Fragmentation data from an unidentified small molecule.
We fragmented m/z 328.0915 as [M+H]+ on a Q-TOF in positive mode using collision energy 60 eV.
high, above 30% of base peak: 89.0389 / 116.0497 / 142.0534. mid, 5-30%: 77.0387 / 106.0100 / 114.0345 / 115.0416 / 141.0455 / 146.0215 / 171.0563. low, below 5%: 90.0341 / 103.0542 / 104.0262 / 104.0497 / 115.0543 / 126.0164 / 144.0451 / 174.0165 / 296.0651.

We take [M+H]+, so the intact neutral weighs 328.0915 - 1.0073 = 327.0842 Da.
Note: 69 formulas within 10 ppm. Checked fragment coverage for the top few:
C14H15F2N3O2S -3.3 ppm, 100%
C14H12F3N3O3 +3.5 ppm, 100%
C15H19FNO2PS -4.9 ppm, 100%
C10H11F2N9S +4.9 ppm, 99%
C16H19ClFNOS -5.4 ppm, 100%
Fragment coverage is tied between C14H12F3N3O3 and C14H15F2N3O2S; the assignment is C14H12F3N3O3 (+3.5 ppm, RDBE 9).
Interpreting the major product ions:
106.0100 C3H2F2NO+, loss of C11H11FN2O2
77.0387 C6H5+, loss of C8H8F3N3O3; phenyl
Interpreted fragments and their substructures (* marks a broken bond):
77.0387 *c1ccccc1
We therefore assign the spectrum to c1c(C(=O)OC)nn(-c2ccccc2)c1C(=O)NCC(F)(F)F, a compound of formula C14H12F3N3O3.
